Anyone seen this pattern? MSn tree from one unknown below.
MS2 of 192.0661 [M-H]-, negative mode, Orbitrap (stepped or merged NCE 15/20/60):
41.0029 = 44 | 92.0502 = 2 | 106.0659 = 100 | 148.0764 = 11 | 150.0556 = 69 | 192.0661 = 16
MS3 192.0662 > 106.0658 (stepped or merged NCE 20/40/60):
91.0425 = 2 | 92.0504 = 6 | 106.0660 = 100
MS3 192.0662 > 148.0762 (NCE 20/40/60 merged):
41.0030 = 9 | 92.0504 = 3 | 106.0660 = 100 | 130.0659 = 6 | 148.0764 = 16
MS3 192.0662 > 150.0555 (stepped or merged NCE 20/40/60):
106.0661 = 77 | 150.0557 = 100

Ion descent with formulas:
C10H10NO3- -(C3H2O3)-> C7H8N-
C10H10NO3- -(CO2)-> C9H10NO-
C10H10NO3- -(C2H2O)-> C8H8NO2-
Question: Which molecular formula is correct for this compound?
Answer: C10H11NO3
Question: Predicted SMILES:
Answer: CC(=O)N(C)c1ccccc1C(=O)O
